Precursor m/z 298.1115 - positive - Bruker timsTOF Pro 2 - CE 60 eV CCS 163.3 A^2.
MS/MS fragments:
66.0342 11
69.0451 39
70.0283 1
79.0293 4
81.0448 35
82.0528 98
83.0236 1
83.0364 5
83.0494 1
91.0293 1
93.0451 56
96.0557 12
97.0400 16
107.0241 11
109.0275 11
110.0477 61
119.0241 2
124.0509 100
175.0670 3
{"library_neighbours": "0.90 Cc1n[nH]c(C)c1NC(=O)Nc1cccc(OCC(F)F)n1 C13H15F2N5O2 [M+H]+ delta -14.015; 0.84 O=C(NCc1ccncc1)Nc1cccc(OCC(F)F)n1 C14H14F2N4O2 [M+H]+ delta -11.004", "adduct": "[M+H]+", "formula": "C12H13F2N5O2", "precursor_ion": "C12H14F2N5O2+", "smiles": "c1ccc(NC(=O)Nc2cnn(C)c2)nc1OCC(F)F"}
